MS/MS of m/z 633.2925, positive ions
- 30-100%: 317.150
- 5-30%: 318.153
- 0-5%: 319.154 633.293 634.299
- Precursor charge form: [2M+H]+
- Exact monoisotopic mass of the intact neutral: 316.1423
- What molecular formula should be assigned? C17H20N2O4
- Which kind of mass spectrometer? Bruker timsTOF Pro 2
- Which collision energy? 20 eV
- CCS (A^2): 246.7
